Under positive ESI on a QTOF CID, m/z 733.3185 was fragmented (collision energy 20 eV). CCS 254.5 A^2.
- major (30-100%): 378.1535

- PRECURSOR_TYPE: [2M+Na]+
- Formula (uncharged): C18H21N5O3
- Formula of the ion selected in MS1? C36H42N10NaO6+
- Fragmentation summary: 378.1535 C18H21N5NaO3+
